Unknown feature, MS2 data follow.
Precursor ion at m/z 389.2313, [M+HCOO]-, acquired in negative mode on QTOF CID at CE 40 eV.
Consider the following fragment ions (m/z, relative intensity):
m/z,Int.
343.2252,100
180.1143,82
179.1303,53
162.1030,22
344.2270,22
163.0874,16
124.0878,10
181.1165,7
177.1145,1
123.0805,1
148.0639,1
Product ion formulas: 343.2252 C18H27N6O-, 180.1143 C9H14N3O-, 179.1303 C9H15N4-, 163.0874 C9H11N2O-, 162.1030 C9H12N3-, 124.0878 C6H10N3-. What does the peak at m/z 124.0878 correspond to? C6H10N3-. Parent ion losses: CH2O2 (formic acid from the adduct) to 343.2252. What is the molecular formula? C18H28N6O. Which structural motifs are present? amide, pyrazole. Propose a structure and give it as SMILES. Cc1nn(C)c(C)c1CCC(=O)NC1CCc2nnc(C(C)C)n2C1.
